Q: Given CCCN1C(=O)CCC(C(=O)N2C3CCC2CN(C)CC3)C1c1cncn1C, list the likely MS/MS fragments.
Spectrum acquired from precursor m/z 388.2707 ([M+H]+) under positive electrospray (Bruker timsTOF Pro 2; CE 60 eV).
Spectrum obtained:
> (95.0607 576) [C5H7N2+]
> (119.0611 304) [C7H7N2+]
> (121.0763 541) [C7H9N2+]
> (133.0765 371) [C8H9N2+]
> (135.0556 301) [C7H7N2O+]
> (135.0921 506) [C8H11N2+]
> (139.0869 999) [C7H11N2O+]
> (147.0558 857) [C8H7N2O+]
> (161.0713 861) [C9H9N2O+]
> (163.0870 461) [C9H11N2O+]
> (167.1185 297) [C9H15N2O+]
> (189.0665 265) [C10H9N2O2+]
Collision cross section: 191.3
